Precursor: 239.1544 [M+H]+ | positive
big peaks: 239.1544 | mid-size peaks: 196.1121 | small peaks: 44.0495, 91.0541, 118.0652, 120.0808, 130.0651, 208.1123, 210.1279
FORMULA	C16H18N2
DIAGNOSTIC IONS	91.0541 = benzyl/tropylium
SMILES	CN1Cc2c(N)cccc2C(c2ccccc2)C1
NAME	Nomifensine
INSTRUMENT	Orbitrap ID-X
COLLISION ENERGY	NCE 20%
